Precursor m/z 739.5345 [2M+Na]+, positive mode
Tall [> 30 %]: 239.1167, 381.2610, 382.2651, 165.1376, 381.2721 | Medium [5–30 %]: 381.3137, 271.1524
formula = C21H34N4O
fragments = 381.2610 C21H34N4NaO+, 239.1167 C15H15N2O+, 165.1376 C10H17N2+
groups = tertiary amine, urea, benzene ring, piperidine, pyrrolidine
smiles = N1(C)CCC(N(C)C(=O)NCC2CCCN2Cc2ccccc2)CC1C
instrument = Bruker timsTOF Pro 2
collision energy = 60 eV
ccs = 269.5
